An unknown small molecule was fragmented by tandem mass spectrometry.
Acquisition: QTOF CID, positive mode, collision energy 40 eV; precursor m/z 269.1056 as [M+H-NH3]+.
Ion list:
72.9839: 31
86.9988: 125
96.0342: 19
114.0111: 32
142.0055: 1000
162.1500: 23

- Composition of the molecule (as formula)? C13H20ClN3O2
- What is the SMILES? CCC(NC(=O)c1cc(Cl)cn1C)(C(N)=O)C(C)C
